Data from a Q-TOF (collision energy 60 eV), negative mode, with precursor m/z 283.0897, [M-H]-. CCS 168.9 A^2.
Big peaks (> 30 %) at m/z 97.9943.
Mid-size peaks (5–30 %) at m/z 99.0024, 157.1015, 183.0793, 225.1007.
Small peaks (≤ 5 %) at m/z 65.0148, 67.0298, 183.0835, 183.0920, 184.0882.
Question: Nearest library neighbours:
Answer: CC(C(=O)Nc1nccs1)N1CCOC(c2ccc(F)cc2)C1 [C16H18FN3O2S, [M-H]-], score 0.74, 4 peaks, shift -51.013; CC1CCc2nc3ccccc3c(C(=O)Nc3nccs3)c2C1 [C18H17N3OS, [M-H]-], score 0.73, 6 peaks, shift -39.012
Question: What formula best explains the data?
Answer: C16H16N2OS
Question: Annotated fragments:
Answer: 184.0882 C13H12O-; 183.0793 C13H11O-; 157.1015 C12H13-; 99.0024 C3H3N2S-; 97.9943 C3H2N2S-
Question: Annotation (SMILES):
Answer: c1cnc(NC(=O)C2CC23CCCc2ccccc23)s1
Question: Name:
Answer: N-(1,3-thiazol-2-yl)-3',4'-dihydro-2'H-spiro[cyclopropane-1,1'-naphthalene]-3-carboxamide
